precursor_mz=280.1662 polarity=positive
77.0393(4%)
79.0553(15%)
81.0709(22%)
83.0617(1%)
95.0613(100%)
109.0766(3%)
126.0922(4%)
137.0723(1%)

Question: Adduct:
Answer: [M+H]+
Question: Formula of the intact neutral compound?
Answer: C14H21N3O3
Question: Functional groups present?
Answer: carboxylic acid, amide, pyrazole
Question: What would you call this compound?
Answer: 4-[3-(1-methyl-1H-pyrazol-4-yl)propanamido]cyclohexane-1-carboxylic acid
Question: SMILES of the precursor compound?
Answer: Cn1cc(CCC(=O)NC2CCC(C(=O)O)CC2)cn1
Question: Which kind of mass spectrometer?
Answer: Bruker timsTOF Pro 2
Question: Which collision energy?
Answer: 60 eV
Question: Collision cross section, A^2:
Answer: 178.4
